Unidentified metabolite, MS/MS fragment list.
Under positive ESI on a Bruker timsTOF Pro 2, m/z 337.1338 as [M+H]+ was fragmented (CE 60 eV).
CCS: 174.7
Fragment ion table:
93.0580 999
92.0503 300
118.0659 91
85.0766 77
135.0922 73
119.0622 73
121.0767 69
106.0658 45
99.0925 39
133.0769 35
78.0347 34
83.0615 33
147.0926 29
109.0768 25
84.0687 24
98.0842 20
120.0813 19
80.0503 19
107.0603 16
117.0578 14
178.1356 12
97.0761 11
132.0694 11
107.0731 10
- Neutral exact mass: 336.1256
- Calculated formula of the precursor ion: C15H21N4O3S+
- Identify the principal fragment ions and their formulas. 118.0659 C8H8N+; 93.0580 C6H7N+; 92.0503 C6H6N+
- What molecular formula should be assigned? C15H20N4O3S
- Rings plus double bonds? 8
- Does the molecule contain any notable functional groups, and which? tertiary amine, sulfonamide, pyridine, piperazine
- Identify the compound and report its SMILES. Cc1conc1CS(=O)(=O)N1CCN(Cc2ccccn2)CC1
